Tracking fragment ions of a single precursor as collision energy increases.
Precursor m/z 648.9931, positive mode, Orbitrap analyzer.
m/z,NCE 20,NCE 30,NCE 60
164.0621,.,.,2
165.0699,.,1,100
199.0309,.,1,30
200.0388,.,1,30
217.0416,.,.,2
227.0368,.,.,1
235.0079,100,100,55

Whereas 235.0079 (C13H9Cl2+) is the most intense fragment under gentle conditions, 165.0699 (C13H9+) prevails under harsh ones.
ADDUCT: [M]+
FRAGMENTS: 235.0079 C13H9Cl2+; 200.0388 C13H9Cl+; 199.0309 C13H8Cl+; 165.0699 C13H9+
FORMULA: C31H23Cl6N2O+
CLASS: Diphenylmethanes
NAME: Calmidazolium
SMILES: Clc1ccc(C(c2ccc(Cl)cc2)n2cc[n+](CC(OCc3ccc(Cl)cc3Cl)c3ccc(Cl)cc3Cl)c2)cc1
